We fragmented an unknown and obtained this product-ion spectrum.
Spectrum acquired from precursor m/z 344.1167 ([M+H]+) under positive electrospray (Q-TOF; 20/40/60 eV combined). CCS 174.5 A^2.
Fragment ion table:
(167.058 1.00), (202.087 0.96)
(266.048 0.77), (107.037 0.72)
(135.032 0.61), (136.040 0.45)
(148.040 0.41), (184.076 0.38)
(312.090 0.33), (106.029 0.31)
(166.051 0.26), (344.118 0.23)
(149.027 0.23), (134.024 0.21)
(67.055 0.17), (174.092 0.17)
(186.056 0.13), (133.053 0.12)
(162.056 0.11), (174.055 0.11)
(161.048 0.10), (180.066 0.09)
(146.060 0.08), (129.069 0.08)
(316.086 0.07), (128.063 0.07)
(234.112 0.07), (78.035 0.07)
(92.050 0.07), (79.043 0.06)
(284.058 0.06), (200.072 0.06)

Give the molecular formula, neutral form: C15H21NO6S
Connectivity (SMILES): CCOC(CS(=O)(=O)Nc1c(O)cccc1C(=O)OC)C1CC1
Name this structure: methyl 2-(2-cyclopropyl-2-ethoxyethanesulfonamido)-3-hydroxybenzoate
